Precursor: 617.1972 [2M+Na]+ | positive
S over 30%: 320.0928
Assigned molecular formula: C14H19NO4S. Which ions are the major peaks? 320.0928 C14H19NNaO4S+. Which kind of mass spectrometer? Bruker timsTOF Pro 2. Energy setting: 60 eV. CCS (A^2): 254.8.
